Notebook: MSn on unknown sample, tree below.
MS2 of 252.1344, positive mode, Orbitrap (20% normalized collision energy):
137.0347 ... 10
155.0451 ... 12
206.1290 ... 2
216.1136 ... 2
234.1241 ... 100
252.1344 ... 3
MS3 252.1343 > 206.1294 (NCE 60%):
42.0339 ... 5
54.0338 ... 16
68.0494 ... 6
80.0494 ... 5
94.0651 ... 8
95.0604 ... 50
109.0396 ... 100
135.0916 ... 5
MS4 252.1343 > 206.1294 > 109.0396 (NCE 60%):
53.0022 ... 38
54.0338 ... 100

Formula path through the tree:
C12H18N3O3+ -(CH2O2)-> C11H16N3O+ -(C6H11N)-> C5H5N2O+
{"adduct": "[M+H]+", "formula": "C12H17N3O3", "smiles": "CC1CCN(C(=O)c2c(C(=O)O)cnn2C)CC1"}
